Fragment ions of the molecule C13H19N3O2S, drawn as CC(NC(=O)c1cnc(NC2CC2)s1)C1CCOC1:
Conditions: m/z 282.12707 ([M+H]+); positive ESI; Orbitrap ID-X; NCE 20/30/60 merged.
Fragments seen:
58.99474 | 7;
65.03829 | 4;
73.01036 | 5;
86.00554 | 6;
99.01344 | 4;
99.02600 | 6;
100.00867 | 23;
100.02122 | 5;
101.01645 | 6;
109.07573 | 3;
113.01650 | 8;
114.03694 | 9;
139.03225 | 6;
141.04804 | 45;
167.02742 | 79;
174.06613 | 8;
180.98403 | 4;
184.05400 | 7;
282.12717 | 100
